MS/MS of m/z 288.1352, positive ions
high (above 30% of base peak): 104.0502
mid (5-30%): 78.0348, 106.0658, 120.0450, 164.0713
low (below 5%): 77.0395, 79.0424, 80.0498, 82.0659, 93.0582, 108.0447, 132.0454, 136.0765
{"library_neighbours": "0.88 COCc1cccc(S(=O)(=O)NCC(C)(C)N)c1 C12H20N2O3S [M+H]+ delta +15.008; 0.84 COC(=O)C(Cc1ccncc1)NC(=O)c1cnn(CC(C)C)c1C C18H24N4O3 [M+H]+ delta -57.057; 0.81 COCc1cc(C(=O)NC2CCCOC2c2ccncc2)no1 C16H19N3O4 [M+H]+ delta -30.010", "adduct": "[M+H]+", "formula": "C15H17N3O3", "fragments": "164.0713 C9H10NO2+; 106.0658 C7H8N+; 104.0502 C7H6N+", "smiles": "COC(=O)C(Cc1ccncc1)NC(=O)c1cccn1C", "name": "methyl 2-[(1-methyl-1H-pyrrol-2-yl)formamido]-3-(pyridin-4-yl)propanoate", "instrument": "Bruker timsTOF Pro 2", "collision_energy": "60 eV", "ccs": "170.6"}
